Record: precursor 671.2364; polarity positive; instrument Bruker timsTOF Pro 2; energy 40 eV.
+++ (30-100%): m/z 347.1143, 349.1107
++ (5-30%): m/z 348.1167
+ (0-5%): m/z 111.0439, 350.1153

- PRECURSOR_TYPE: [2M+Na]+
- Monoisotopic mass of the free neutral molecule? 324.1241
- Top-ranked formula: C16H21ClN2O3
- Does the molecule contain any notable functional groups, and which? amide; benzene ring; aryl chloride
- Compound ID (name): 2-[N-butyl-1-(6-chloro-3,4-dihydro-2H-1-benzopyran-4-yl)formamido]acetamide
- Which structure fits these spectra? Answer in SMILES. c1(Cl)ccc2c(c1)C(C(=O)N(CCCC)CC(N)=O)CCO2
